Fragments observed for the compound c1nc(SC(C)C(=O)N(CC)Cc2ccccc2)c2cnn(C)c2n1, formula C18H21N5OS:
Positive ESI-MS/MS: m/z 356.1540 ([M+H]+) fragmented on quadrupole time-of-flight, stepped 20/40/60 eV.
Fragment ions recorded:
91.054 <16%>; 133.051 <22%>; 135.067 <4%>; 140.028 <2%>; 167.039 <4%>;
193.055 <82%>; 195.051 <5%>; 221.050 <100%>; 223.046 <5%>
